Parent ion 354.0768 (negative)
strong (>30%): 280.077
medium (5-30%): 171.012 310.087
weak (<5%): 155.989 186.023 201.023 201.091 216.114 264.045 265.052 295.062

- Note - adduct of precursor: [M-H]-
- Mass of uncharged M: 355.0838
- What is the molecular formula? C14H17N3O6S
- Detected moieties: carboxylic acid, methoxy, sulfonamide, benzene ring, pyrazole
- Enter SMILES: COc1cc(S(=O)(=O)Nc2cc(C)n(C)n2)cc(C(=O)O)c1OC
- Which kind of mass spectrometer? Bruker timsTOF Pro 2
- Collision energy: 20 eV
- CCS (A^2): 173.0
